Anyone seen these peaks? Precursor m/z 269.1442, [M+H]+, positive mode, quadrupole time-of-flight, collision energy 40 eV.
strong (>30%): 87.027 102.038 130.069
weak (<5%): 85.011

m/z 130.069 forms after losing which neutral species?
C6H9N3O
Formula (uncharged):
C12H20N4OS
RDBE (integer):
5
Substructures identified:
amide; tertiary amine; thioether; pyrazole
Give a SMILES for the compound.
Cc1cc(NC(=O)CN2CCCSCC2)n(C)n1
